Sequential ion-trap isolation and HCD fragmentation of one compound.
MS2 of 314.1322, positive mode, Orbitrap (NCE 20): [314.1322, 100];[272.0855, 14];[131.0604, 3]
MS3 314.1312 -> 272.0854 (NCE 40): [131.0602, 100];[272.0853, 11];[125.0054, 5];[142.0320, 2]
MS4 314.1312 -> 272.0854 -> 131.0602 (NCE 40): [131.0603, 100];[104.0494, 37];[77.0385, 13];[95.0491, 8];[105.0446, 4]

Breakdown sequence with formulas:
C17H20N3OS+ -(C3H6)-> C14H14N3OS+ -(C6H7NOS)-> C8H7N2+
So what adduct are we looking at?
[M+H]+
Anyone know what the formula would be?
C17H19N3OS
Compound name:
5-METHYL-N-{[1-(PROPAN-2-YL)-1H-1,3-BENZODIAZOL-5-YL]METHYL}THIOPHENE-2-CARBOXAMIDE
Tentative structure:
Cc1ccc(C(=O)NCc2ccc3c(c2)ncn3C(C)C)s1
